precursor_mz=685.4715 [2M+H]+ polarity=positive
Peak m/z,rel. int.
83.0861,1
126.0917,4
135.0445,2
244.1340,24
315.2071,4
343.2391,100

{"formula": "C21H30N2O2", "groups": "amide, benzene ring, piperidine", "smiles": "CCC1(C(=O)Nc2ccc(C(=O)N3CCCC(C)C3)cc2C)CCC1", "instrument": "Bruker timsTOF Pro 2", "collision_energy": "60 eV", "ccs": "265.5"}
